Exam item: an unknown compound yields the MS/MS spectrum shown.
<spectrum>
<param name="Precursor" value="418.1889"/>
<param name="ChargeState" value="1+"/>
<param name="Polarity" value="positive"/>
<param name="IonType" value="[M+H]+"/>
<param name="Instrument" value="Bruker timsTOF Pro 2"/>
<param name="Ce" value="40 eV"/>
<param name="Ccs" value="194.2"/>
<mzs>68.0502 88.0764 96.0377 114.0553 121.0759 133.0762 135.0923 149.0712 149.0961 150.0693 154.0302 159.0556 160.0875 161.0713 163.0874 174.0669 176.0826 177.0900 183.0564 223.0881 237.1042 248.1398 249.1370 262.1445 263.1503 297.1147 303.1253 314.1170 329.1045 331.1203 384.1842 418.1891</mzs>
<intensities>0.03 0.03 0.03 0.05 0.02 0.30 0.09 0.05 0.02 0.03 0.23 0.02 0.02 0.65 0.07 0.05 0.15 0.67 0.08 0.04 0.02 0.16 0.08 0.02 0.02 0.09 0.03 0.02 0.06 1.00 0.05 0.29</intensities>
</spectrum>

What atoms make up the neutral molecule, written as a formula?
C20H24FN5O4
Identify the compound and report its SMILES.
c1[nH]nc(C2CCCN(Cc3c(F)cccc3[N+](=O)[O-])C2)c1C(=O)N1CCOCC1
Name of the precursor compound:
4-(3-{1-[(2-fluoro-6-nitrophenyl)methyl]piperidin-3-yl}-1H-pyrazole-4-carbonyl)morpholine
